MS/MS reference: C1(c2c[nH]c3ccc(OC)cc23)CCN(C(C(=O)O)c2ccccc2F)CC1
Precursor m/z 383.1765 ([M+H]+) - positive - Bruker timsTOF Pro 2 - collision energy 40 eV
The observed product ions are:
236.1085 <530>,
215.1188 <172>,
187.0993 <808>,
186.0915 <189>,
182.0616 <241>,
174.0919 <756>,
161.0837 <417>,
160.0762 <210>,
153.0353 <999>,
149.0819 <336>,
148.0764 <575>,
136.0562 <188>,
125.0402 <837>,
109.0452 <322>,
84.0807 <709>,
82.0651 <341>
CCS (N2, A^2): 195.8
